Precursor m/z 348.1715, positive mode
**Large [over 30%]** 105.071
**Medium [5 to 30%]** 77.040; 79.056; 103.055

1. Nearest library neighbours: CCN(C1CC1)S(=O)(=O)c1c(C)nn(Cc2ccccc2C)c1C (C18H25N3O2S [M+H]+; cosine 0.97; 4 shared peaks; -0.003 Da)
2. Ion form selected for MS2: [M+H]+
3. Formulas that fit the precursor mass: C21H21N3O2 (+2.4 ppm), C12H28Cl2FN5O (-3.7 ppm), C16H22ClN7 (+4.9 ppm), C14H18FN9O (+6.9 ppm), C26H21N (-9.1 ppm); 52 CHNOPSFCl formulas within 10 ppm
4. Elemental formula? C21H21N3O2
5. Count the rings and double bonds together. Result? 13
6. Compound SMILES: Cc1ccc(CN2CC(c3nc(-c4ccc(C)cc4)no3)CC2=O)cc1
7. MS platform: Bruker timsTOF Pro 2
8. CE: 60 eV
9. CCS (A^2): 188.7
